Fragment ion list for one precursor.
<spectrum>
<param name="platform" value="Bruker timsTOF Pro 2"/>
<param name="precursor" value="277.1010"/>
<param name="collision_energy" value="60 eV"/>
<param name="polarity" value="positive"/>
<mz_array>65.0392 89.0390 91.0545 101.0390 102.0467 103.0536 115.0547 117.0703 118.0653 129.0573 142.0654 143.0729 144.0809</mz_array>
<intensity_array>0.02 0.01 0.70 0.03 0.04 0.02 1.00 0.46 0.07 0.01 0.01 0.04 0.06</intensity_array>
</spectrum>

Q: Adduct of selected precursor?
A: [M+H]+
Q: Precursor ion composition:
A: C14H17N2O2S+
Q: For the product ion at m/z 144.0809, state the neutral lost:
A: C4H7NO2S
Q: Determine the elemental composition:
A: C14H16N2O2S
Q: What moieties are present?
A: amide; thioether; benzene ring
Q: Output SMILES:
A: CNC(=O)CSCc1coc(-c2ccc(C)cc2)n1
